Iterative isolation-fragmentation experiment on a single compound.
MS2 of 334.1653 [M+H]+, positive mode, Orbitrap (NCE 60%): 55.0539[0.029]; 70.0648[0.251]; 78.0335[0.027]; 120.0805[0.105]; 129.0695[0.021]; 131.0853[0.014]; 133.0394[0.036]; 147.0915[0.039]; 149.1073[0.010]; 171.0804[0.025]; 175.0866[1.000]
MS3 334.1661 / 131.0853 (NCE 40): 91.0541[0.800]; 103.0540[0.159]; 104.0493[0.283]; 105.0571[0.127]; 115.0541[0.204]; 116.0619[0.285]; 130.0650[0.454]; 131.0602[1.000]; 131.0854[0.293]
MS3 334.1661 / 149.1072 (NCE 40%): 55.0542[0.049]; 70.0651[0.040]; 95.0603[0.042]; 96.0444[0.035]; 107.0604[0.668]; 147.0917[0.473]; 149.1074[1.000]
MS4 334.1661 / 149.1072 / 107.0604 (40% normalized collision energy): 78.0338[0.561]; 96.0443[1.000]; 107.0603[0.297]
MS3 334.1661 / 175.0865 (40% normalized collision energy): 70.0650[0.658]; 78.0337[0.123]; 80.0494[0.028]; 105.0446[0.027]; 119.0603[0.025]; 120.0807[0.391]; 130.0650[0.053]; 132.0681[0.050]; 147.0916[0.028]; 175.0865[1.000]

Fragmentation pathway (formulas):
C19H20N5O+, minus C10H7N3O gives C9H13N2+, minus C3H6 gives C6H7N2+
C19H20N5O+, minus C9H9N3 gives C10H11N2O+
Assigned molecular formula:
C19H19N5O
Structure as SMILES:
C1CCCN1c1ccc(C(=O)Nc2cccc(-c3ccn[nH]3)c2)cn1
